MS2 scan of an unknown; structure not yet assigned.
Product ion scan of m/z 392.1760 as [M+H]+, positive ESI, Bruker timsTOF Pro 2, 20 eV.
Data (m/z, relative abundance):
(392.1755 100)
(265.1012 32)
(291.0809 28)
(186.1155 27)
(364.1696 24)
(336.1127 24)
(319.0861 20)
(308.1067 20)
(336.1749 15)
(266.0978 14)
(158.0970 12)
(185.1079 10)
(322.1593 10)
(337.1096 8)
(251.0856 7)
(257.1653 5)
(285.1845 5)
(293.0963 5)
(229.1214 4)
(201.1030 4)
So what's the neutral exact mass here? 391.1678
Determine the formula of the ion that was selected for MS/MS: C18H26N5O3S+
What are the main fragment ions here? 336.1127 C14H18N5O3S+, 319.0861 C14H15N4O3S+
How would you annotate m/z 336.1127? C14H18N5O3S+
Mass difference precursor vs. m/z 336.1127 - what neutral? C4H8
Determine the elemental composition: C18H25N5O3S
Ring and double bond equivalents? 9
Groups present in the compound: amide; sulfonamide; benzene ring
Proposed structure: CCC(C)NC(=O)c1nnn(-c2cccc3c2CCN(S(C)(=O)=O)C3)c1C
